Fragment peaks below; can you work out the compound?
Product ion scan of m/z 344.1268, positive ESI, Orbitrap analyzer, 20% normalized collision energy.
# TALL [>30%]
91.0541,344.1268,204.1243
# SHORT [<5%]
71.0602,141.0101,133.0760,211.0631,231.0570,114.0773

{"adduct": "[M+H]+", "neutral_mass": "343.1200", "precursor_ion": "C17H19ClN5O+", "fragments": "204.1243 C10H14N5+, 91.0541 C7H7+", "diagnostic_ions": "91.0541 = benzyl/tropylium", "formula": "C17H18ClN5O", "rdbe": "11", "groups": "benzene ring, aryl chloride", "smiles": "CCn1nnnc1NCc1cc(Cl)ccc1OCc1ccccc1"}
